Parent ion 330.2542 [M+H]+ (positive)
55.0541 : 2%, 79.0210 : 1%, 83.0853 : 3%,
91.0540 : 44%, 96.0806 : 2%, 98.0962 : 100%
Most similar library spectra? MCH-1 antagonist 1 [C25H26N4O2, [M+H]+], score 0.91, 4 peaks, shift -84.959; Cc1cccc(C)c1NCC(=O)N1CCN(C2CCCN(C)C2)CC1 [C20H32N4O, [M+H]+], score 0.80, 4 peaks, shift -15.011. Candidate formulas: C20H31N3O (+0.6 ppm), C18H36NO2P (-4.4 ppm), C15H31F4N3 (+4.6 ppm), C19H36ClNO (-4.9 ppm); 6 CHNOPSFCl formulas within 5 ppm. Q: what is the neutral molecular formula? C20H31N3O. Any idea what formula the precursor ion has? C20H32N3O+. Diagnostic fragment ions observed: 91.0540 = benzyl/tropylium. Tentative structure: O=C(NC1CCCCC1)N(Cc1ccccc1)CC1CCNCC1. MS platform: Orbitrap ID-X. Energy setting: 60% (normalized).
